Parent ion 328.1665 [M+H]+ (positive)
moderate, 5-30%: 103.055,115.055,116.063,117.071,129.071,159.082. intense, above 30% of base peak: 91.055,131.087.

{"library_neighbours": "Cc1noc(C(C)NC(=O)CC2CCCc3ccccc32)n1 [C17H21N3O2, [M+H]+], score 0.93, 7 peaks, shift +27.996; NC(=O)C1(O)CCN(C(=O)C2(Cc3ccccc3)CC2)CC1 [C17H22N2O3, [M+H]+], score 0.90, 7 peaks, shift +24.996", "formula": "C18H21N3O3", "fragments": "159.082 C11H11O+; 131.087 C10H11+; 129.071 C10H9+; 117.071 C9H9+; 116.063 C9H8+; 115.055 C9H7+; 103.055 C8H7+; 91.055 C7H7+", "diagnostic_ions": "91.055 = benzyl/tropylium", "smiles": "Cc1nnc(C2CN(C(=O)C3(Cc4ccccc4)CC3)CCO2)o1", "instrument": "Bruker timsTOF Pro 2", "collision_energy": "40 eV", "ccs": "166.7"}
